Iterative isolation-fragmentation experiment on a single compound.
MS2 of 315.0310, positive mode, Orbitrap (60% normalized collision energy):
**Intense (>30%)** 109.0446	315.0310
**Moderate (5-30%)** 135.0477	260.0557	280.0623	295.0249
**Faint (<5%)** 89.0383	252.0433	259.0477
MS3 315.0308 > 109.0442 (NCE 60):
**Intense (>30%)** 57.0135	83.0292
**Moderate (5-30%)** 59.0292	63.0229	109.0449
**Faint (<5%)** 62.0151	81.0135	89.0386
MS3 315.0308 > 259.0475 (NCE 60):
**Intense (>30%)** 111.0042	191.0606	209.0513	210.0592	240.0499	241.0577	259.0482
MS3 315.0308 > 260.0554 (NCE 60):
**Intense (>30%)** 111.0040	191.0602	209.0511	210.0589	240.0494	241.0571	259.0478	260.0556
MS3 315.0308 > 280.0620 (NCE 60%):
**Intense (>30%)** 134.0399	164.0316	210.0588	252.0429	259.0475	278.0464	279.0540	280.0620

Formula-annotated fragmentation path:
C14H8ClF4N2+ -(ClFH2)-> C14H6F3N2+
C14H8ClF4N2+ -(ClFH)-> C14H7F3N2+
C14H8ClF4N2+ -(Cl)-> C14H8F4N2+
Selected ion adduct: [M+H]+
Suggest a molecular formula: C14H7ClF4N2
Structure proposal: Fc1ccc(-c2cn3cc(C(F)(F)F)cc(Cl)c3n2)cc1
